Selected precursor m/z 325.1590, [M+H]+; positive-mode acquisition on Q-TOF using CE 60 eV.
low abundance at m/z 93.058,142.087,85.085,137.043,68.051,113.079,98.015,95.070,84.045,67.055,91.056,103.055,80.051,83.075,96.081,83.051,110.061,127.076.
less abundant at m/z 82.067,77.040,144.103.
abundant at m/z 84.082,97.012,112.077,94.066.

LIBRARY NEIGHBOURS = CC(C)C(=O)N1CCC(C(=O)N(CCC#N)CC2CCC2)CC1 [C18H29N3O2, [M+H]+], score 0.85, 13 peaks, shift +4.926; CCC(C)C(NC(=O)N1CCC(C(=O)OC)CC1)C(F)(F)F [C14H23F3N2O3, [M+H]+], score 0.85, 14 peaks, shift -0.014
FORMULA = C16H24N2O3S
FRAGMENTS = 144.103 C7H14NO2+, 112.077 C6H10NO+, 97.012 C5H5S+, 94.066 C6H8N+, 93.058 C6H7N+, 84.082 C5H10N+, 82.067 C5H8N+, 77.040 C6H5+
RDBE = 6
SMILES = C1CC(C(=O)OC)CCN1C(=O)NCC(C)Cc1cccs1
